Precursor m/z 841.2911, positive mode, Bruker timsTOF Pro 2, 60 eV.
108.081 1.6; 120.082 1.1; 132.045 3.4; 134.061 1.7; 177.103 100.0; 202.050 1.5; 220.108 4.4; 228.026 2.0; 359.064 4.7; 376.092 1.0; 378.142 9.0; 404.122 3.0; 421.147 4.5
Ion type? [2M+H]+
What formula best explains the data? C20H19F3N4O3
Precursor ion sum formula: C40H39F6N8O6+
Formula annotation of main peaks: 404.122 C20H17F3N3O3+; 220.108 C11H14N3O2+; 132.045 C8H6NO+
What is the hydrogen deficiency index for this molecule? 12
2D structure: CN(C)C(=O)Nc1cccc(CNC(=O)c2cc3c(OC(F)(F)F)cccc3[nH]2)c1
